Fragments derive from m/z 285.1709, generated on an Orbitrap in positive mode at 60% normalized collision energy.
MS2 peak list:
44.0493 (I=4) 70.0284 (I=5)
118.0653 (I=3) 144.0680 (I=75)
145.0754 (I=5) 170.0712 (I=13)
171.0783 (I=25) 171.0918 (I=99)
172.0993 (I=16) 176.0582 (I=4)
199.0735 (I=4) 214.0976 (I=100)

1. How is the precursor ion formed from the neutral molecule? [M+H]+
2. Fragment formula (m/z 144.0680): C9H8N2+
3. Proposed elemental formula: C16H20N4O
4. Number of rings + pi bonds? 9
5. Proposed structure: CC(NC(=O)N1CCCC1)c1ccc(-n2ccnc2)cc1
